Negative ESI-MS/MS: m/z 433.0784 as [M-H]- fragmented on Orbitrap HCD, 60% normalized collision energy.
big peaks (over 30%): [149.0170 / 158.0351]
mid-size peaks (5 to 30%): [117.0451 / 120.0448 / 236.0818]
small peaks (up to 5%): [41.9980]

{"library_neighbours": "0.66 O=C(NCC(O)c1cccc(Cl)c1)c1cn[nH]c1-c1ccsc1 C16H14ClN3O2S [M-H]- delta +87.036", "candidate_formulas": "C15H15FN10OS2 (+0.2 ppm), C19H22ClF2O5P (-1.1 ppm), C22H18N4O2S2 (-3.3 ppm), C19H13F3N4O5 (+4.3 ppm), C15H18F4O10 (+4.8 ppm); 161 CHNOPSFCl formulas within 5 ppm", "formula": "C22H18N4O2S2", "fragments": "149.0170 C7H5N2S-; 120.0448 C7H6NO-", "groups": "amide, aniline nitrogen, benzene ring", "smiles": "O=C(NC(=S)Nc1ccccc1NC(=S)NC(=O)c1ccccc1)c1ccccc1"}
